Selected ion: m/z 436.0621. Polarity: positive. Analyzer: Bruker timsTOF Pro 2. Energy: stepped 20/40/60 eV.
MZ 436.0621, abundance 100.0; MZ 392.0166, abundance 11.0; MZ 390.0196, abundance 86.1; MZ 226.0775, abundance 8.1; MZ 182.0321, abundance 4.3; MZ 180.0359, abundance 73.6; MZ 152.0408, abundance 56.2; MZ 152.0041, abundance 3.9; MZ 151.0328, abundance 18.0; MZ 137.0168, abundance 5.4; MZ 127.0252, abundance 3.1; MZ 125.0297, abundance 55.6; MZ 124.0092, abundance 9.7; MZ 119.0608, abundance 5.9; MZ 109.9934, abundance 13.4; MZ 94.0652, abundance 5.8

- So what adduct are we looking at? [M+H]+
- Best-fit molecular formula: C16H16F3N3O4S2
- Formula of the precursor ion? C16H17F3N3O4S2+
- Label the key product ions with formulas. 390.0196 C14H11F3N3O3S2+, 152.0041 C6H4N2OS+, 151.0328 C7H7N2S+, 137.0168 C6H5N2S+, 125.0297 C6H7NS+, 124.0092 C5H4N2S+, 109.9934 C4H2N2S+
- Total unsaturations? 9
- What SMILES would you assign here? CCOC(=O)c1nc2c(s1)N(S(=O)(=O)c1ccc(C(F)(F)F)nc1)CCCC2
